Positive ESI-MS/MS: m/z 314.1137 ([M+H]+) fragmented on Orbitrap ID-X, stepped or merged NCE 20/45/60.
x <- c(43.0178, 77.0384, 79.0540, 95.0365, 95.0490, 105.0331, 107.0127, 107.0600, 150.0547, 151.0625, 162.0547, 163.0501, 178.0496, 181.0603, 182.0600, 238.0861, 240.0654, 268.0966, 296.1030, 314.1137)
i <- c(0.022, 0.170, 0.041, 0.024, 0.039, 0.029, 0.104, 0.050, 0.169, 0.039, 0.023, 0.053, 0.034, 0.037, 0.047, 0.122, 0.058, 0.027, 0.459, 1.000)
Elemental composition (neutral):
C16H15N3O4
Functional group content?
amide; benzene ring
Annotated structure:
O=C(Nc1ccc2c(c1)OCCO2)c1cc2c(nn1)CCOC2
What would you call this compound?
N-(2,3-dihydro-1,4-benzodioxin-6-yl)-5H,7H,8H-pyrano[4,3-c]pyridazine-3-carboxamide
